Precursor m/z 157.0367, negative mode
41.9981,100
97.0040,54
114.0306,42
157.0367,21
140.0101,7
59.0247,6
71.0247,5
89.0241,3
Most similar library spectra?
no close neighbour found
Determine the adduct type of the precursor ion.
[M-H]-
Which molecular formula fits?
C4H6N4O3
Main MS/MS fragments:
114.0306 C3H4N3O2-, 97.0040 C3HN2O2-, 41.9981 CNO-
So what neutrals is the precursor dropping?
CHNO (isocyanic acid) to 114.0306
Which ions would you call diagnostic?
41.9981 = cyanate
Assign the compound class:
Azoles / Imidazoles
Natural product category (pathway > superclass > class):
Alkaloids; Pseudoalkaloids
Compound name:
allantoin
Structure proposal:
NC(=O)NC1NC(=O)NC1=O
Which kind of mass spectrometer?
Orbitrap ID-X
Which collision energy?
merged NCE 15/20/60
